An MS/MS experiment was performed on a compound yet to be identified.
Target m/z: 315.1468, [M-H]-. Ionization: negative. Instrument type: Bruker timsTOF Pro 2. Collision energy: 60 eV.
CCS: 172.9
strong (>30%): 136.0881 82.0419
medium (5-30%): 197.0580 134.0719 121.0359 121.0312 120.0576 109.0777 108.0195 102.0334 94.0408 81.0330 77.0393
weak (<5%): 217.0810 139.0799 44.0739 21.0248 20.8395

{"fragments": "136.0881 C7H10N3-, 121.0312 C7H5O2-, 94.0408 C4H4N3-, 82.0419 C3H4N3-, 77.0393 C6H5-", "formula": "C16H20N4O3", "groups": "carboxylic acid, urea, benzene ring, pyrazole", "name": "4-[({[1-(2-methylpropyl)-1H-pyrazol-4-yl]carbamoyl}amino)methyl]benzoic acid", "smiles": "CC(C)Cn1cc(NC(=O)NCc2ccc(C(=O)O)cc2)cn1"}
